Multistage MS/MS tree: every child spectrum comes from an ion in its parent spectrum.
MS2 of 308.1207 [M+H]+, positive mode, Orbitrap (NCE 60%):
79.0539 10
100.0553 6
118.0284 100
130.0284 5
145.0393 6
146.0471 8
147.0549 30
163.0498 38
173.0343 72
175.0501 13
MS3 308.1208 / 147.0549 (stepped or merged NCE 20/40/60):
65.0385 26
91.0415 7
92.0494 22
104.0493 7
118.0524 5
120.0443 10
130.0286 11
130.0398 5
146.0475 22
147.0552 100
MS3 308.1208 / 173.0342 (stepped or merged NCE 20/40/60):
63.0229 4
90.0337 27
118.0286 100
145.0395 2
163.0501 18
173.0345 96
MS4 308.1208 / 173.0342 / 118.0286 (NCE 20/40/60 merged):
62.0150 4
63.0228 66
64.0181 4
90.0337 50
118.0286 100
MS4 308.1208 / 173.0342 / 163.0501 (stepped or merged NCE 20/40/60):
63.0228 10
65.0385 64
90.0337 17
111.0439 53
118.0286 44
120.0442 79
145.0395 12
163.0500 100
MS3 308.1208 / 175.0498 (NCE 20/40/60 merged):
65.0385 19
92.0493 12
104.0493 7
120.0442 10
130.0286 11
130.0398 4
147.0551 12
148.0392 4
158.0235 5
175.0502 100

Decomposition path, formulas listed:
C15H16F2N3O2+, minus C7H9F2NO gives C8H7N2O+
C15H16F2N3O2+, minus C6H11F2N gives C9H5N2O2+, minus C2HNO gives C7H4NO+
C15H16F2N3O2+, minus C6H9F2N gives C9H7N2O2+
{"formula": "C15H15F2N3O2", "smiles": "O=C(c1ccc2c(=O)[nH]cnc2c1)N1CCC(C(F)F)CC1"}
